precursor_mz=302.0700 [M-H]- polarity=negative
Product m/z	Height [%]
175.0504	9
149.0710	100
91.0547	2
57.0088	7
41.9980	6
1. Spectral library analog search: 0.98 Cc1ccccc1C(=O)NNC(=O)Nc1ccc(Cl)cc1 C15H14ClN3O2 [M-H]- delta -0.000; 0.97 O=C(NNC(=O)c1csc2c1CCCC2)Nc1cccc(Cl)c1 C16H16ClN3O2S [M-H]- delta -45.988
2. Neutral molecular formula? C15H14ClN3O2
3. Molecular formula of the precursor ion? C15H13ClN3O2-
4. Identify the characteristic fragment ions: 41.9980 = cyanate
5. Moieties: amide; urea; benzene ring; aryl chloride
6. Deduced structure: O=C(Cc1ccccc1)NNC(=O)Nc1cccc(Cl)c1
7. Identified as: N-(3-chlorophenyl)-2-(phenylacetyl)hydrazinecarboxamide
8. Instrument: Orbitrap ID-X
9. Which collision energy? NCE 30%
